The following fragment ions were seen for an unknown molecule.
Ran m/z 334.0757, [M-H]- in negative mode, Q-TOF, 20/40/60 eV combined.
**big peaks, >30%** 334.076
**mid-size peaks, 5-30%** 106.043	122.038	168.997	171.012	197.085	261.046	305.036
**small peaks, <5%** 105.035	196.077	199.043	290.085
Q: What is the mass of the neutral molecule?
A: 335.0827
Q: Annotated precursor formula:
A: C16H16NO5S-
Q: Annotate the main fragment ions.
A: 261.046 C13H11NO3S-; 171.012 C7H7O3S-; 168.997 C7H5O3S-
Q: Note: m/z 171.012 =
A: C7H7O3S-
Q: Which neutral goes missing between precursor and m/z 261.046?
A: C3H5O2
Q: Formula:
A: C16H17NO5S
Q: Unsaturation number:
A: 9
Q: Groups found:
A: carboxylic acid, aniline nitrogen, sulfonamide, benzene ring
Q: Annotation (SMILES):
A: CCOc1ccc(S(=O)(=O)Nc2cccc(C(=O)O)c2)cc1C
